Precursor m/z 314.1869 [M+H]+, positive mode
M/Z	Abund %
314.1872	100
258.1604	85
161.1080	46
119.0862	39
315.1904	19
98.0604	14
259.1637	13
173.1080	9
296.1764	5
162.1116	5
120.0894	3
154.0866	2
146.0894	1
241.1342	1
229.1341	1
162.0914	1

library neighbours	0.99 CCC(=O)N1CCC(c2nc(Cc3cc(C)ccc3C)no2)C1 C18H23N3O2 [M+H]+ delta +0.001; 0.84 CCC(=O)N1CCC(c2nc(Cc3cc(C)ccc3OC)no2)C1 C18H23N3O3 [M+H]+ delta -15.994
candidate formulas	C15H24FN3O3 (-1.7 ppm), C18H23N3O2 (+1.9 ppm), C12H25F2N3O4 (-5.4 ppm); 26 CHNOPSFCl formulas within 10 ppm
formula	C18H23N3O2
fragments	258.1604 C15H20N3O+; 161.1080 C10H13N2+; 119.0862 C9H11+
smiles	CCC(=O)N1CCC(c2nc(Cc3cc(C)cc(C)c3)no2)C1
instrument	Bruker timsTOF Pro 2
collision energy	20 eV
ccs	167.8
